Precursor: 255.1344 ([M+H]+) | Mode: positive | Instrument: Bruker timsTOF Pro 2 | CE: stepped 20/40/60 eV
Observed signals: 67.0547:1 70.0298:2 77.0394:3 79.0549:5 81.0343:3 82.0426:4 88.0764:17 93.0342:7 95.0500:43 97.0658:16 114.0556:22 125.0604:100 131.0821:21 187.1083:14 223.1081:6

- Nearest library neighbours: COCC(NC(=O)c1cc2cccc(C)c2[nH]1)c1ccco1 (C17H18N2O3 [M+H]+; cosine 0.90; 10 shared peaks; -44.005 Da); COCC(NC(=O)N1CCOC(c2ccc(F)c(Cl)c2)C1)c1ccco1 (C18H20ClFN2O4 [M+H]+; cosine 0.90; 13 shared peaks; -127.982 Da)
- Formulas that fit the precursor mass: C12H24ClFS (0.0 ppm), C12H18N2O4 (+1.8 ppm), C13H19FN2S (+7.2 ppm), C12H21ClF2O (+8.8 ppm); 15 CHNOPSFCl formulas within 10 ppm
- Which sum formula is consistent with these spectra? C12H18N2O4
- Moieties: methoxy; urea; morpholine; furan
- Any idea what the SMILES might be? COCC(NC(=O)N1CCOCC1)c1ccco1
